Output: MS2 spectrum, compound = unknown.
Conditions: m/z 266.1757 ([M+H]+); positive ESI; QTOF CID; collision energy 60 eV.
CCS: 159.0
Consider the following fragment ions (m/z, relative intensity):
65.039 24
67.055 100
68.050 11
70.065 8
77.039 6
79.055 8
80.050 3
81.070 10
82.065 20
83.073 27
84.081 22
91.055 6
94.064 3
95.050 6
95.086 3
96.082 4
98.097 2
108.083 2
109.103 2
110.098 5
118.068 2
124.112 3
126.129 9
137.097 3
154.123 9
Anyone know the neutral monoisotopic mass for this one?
265.1678
Precursor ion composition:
C15H24NO3+
Which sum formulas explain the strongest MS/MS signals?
83.073 C5H9N+, 67.055 C5H7+, 65.039 C5H5+
Annotate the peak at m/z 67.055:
C5H7+
Going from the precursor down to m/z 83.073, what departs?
C10H15O3
Any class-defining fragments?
84.081 = tetrahydropyridinium (piperidine type)
From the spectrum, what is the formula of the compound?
C15H23NO3
Equivalents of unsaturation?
5
List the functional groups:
carboxylic acid; amide; piperidine
Structural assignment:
C1C=CCC1C(=O)N1CCCC(C(C)(C)C(=O)O)C1
Name:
2-[1-(cyclopent-3-ene-1-carbonyl)piperidin-3-yl]-2-methylpropanoic acid
